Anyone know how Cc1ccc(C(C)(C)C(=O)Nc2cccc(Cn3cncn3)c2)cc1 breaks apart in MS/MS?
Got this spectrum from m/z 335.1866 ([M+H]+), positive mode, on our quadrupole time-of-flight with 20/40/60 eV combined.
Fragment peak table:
FAINT [up to 5%]: 77.0396 [C6H5+], 79.0553 [C6H7+], 103.0551, 210.0922, 238.1599 [C17H20N+] | MODERATE [5 to 30%]: 91.0555 [C7H7+], 93.0710 [C7H9+], 224.1080, 266.1550 [C18H20NO+] | INTENSE [over 30%]: 105.0709, 133.1023 [C10H13+], 335.1877 [C20H23N4O+]
